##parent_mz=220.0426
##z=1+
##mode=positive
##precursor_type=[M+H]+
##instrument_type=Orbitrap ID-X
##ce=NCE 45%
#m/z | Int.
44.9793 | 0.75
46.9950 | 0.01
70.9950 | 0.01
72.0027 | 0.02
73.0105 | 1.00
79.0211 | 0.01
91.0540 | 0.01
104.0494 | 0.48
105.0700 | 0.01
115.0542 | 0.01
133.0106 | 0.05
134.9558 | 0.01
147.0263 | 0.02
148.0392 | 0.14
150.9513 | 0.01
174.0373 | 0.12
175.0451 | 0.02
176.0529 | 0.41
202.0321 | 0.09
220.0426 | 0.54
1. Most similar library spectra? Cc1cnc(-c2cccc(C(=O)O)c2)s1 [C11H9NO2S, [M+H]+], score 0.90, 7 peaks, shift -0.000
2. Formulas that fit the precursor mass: C11H9NO2S (-0.3 ppm), C5H8F3NO5 (-0.6 ppm), C9H3F2N5 (-1.5 ppm), C8H7F2NO4 (+4.6 ppm); 6 CHNOPSFCl formulas within 5 ppm
3. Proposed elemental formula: C11H9NO2S
4. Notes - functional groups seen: carboxylic acid, benzene ring, thiazole
5. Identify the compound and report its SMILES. c1(-c2ccc(C(=O)O)cc2)nc(C)cs1
